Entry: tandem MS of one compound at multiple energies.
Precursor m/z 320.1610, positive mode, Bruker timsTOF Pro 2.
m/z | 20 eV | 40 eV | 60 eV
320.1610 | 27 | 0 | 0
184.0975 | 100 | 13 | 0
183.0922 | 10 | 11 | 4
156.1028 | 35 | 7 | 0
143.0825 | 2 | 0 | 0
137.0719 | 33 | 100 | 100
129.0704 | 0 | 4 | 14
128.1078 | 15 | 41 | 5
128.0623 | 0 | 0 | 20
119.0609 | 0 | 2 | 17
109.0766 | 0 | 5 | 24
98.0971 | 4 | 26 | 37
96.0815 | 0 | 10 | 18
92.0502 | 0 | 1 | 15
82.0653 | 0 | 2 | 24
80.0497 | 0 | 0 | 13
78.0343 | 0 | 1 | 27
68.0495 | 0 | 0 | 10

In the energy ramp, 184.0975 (C9H14NO3+) starts as the base peak and 137.0719 (C7H9N2O+) ends as it.
By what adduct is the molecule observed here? [M+H]+. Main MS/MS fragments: 184.0975 C9H14NO3+; 156.1028 C8H14NO2+; 137.0719 C7H9N2O+; 128.1078 C7H14NO+; 119.0609 C7H7N2+; 109.0766 C6H9N2+; 98.0971 C6H12N+; 96.0815 C6H10N+. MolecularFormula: C16H21N3O4. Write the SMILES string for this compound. COC1CCCCN(CC(=O)N2CCOc3ncccc32)C1=O.
